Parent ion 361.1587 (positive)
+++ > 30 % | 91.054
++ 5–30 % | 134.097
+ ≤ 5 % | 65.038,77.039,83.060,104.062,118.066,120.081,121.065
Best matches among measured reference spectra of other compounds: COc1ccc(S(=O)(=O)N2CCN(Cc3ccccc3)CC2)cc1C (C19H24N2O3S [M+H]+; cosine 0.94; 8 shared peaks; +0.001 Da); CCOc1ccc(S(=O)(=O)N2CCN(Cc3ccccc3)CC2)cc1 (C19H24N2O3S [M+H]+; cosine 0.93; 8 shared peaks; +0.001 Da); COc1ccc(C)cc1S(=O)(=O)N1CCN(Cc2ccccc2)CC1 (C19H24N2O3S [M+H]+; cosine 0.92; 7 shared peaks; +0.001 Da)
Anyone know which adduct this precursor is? [M+H]+
Neutral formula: C19H24N2O3S
Fragment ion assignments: 134.097 C9H12N+, 121.065 C8H9O+, 120.081 C8H10N+, 91.054 C7H7+, 65.038 C5H5+
Which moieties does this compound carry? methoxy; tertiary amine; sulfonamide; benzene ring; piperazine
Structure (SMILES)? COc1cc(C)ccc1S(=O)(=O)N1CCN(Cc2ccccc2)CC1
Instrument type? Bruker timsTOF Pro 2
Collision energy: 60 eV
CCS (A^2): 183.8
